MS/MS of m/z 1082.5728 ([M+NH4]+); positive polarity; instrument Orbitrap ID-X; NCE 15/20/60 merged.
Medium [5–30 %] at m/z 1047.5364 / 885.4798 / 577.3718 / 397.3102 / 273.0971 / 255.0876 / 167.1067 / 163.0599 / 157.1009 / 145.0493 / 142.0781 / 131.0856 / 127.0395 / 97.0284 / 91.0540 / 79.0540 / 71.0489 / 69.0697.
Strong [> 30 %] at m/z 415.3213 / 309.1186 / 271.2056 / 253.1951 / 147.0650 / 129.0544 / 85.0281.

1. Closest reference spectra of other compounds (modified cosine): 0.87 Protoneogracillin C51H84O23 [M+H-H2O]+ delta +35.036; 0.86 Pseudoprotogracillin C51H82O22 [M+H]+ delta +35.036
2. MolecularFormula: C51H84O23
3. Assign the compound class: Steroids and steroid derivatives / Steroidal glycosides
4. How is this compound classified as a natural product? Terpenoids / Steroids
5. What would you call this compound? Protodeltonin
6. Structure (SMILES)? CC(CCC1(O)OC2CC3C4CC=C5CC(OC6OC(CO)C(OC7OC(CO)C(O)C(O)C7O)C(O)C6OC6OC(C)C(O)C(O)C6O)CCC5(C)C4CCC3(C)C2C1C)COC1OC(CO)C(O)C(O)C1O
